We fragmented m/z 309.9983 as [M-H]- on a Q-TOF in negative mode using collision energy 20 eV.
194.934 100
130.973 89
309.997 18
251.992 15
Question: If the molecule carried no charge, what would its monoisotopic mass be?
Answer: 311.0053
Question: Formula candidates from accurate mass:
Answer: C10H14ClNO4S2 (+1.0 ppm), C11HF4N5O2 (-3.4 ppm), C8H13ClF3NO2S2 (+8.8 ppm); 72 CHNOPSFCl formulas within 10 ppm
Question: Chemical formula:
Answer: C10H14ClNO4S2
Question: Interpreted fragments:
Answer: 251.992 C8H11ClNO2S2-; 194.934 C5H4ClO2S2-; 130.973 C5H4ClS-
Question: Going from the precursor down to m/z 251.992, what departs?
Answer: C2H2O2
Question: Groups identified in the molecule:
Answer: carboxylic acid, sulfonamide, thiophene, aryl chloride
Question: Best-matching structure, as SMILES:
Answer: CCCN(CC(=O)O)S(=O)(=O)c1cc(C)c(Cl)s1
Question: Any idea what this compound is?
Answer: 2-(N-propyl-5-chloro-4-methylthiophene-2-sulfonamido)acetic acid
